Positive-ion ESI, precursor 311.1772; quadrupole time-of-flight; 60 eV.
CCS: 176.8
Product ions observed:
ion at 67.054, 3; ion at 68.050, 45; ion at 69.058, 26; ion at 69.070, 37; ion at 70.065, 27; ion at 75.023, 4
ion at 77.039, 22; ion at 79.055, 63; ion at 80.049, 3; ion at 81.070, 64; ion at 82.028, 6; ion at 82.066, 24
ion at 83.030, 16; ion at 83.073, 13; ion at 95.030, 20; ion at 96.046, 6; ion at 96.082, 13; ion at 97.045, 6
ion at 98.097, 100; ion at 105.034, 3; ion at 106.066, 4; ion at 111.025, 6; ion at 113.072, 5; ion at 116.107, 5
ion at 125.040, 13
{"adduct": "[M+H]+", "formula": "C16H23FN2O3", "fragments": "98.097 C6H12N+; 82.066 C5H8N+; 81.070 C6H9+; 79.055 C6H7+; 70.065 C4H8N+; 69.070 C5H9+; 69.058 C4H7N+; 68.050 C4H6N+", "diagnostic_ions": "77.039 = phenyl; 70.065 = pyrrolinium (proline/pyrrolidine immonium)", "groups": "alcohol; urea; benzene ring; pyrrolidine; aryl fluoride", "smiles": "CC(COc1ccc(F)cc1)NC(=O)N1CCC(C(C)O)C1"}
